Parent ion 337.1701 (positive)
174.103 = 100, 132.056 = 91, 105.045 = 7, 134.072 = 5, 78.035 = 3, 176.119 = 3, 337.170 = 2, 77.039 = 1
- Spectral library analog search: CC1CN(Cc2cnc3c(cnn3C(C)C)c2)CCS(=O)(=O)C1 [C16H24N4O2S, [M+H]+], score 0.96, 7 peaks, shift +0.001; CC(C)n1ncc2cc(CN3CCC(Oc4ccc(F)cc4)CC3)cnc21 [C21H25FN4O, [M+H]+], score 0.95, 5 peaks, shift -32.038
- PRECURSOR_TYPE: [M+H]+
- Formulas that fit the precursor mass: C16H24N4O2S (+2.5 ppm), C18H25ClN2O2 (+7.0 ppm), C13H20N8O3 (-9.0 ppm); 43 CHNOPSFCl formulas within 10 ppm
- What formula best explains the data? C16H24N4O2S
- Exercise: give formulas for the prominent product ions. 174.103 C10H12N3+; 134.072 C7H8N3+; 132.056 C7H6N3+
- SMILES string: CC(C)n1ncc2cc(CN3CCC(C)S(=O)(=O)CC3)cnc21
- Which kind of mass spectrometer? Bruker timsTOF Pro 2
- Energy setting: stepped 20/40/60 eV
- CCS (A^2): 183.5
